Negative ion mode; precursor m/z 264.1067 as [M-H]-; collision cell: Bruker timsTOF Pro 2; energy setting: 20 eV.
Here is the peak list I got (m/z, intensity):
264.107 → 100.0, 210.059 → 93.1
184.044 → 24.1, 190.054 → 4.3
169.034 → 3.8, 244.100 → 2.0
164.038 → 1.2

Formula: C12H13F2N5
Which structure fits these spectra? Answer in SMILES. FC(F)c1nnc2ccc(NC3CC=CCC3)nn12
